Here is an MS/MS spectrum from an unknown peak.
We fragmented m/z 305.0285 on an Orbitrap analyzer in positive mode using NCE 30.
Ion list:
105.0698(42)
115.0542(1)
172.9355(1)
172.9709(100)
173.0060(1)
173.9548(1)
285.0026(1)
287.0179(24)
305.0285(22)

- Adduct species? [M+H]+
- What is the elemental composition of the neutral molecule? C14H13BrN2O
- Elucidated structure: Cc1ccccc1CC(=O)Nc1ccc(Br)cn1
